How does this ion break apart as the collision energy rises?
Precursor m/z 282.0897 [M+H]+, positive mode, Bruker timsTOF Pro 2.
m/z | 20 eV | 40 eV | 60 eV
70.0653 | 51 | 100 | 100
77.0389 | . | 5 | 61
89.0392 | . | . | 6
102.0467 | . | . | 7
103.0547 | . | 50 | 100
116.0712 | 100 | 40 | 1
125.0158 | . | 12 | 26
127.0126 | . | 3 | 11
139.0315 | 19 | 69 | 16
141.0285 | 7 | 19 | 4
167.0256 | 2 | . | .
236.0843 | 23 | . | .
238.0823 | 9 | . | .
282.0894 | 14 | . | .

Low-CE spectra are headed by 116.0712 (C5H10NO2+); high-CE spectra are headed by 103.0547 (C8H7+).
1. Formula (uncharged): C14H16ClNO3
2. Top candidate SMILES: O=C(O)C1CCCN1C(=O)CCc1cccc(Cl)c1
